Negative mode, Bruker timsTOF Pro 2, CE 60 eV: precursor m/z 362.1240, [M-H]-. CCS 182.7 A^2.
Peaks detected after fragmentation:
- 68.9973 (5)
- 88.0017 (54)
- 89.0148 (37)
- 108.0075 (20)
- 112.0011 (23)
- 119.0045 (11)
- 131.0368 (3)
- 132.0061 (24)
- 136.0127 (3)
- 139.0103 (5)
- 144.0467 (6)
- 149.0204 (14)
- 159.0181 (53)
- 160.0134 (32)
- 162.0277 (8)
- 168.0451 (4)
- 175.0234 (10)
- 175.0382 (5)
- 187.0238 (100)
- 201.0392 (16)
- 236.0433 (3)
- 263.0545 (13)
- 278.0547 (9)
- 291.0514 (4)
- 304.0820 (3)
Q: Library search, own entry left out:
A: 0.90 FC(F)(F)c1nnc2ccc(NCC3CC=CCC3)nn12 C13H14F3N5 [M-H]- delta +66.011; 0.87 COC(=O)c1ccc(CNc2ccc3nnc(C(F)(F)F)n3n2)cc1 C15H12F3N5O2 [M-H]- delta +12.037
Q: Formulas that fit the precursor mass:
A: C17H16F3N5O (+1.6 ppm), C15H21F3N3O2P (-3.0 ppm), C11H19ClFN9O2 (-5.9 ppm), C17H22N3O4P (-9.7 ppm); 85 CHNOPSFCl formulas within 10 ppm
Q: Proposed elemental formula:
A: C17H16F3N5O
Q: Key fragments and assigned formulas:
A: 201.0392 C7H4F3N4-, 187.0238 C6H2F3N4-, 144.0467 C9H6NO-
Q: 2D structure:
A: CCOc1cccc(C2CC2Nc2ccc3nnc(C(F)(F)F)n3n2)c1
